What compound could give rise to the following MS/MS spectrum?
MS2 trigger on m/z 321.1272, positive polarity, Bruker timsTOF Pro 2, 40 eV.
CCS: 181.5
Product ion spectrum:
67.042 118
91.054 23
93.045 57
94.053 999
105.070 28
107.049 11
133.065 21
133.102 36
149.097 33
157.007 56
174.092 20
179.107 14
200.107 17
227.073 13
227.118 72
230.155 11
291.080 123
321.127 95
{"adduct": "[M+H]+", "neutral_mass": "320.1195", "precursor_ion": "C16H21N2O3S+", "fragments": "291.080 C14H15N2O3S+, 157.007 C5H5N2O2S+, 133.102 C10H13+, 94.053 C5H6N2+, 93.045 C5H5N2+", "formula": "C16H20N2O3S", "rdbe": "8", "groups": "methoxy, aniline nitrogen, sulfonamide, benzene ring, pyridine", "smiles": "COc1ccc(S(=O)(=O)Nc2cccnc2)cc1C(C)(C)C"}
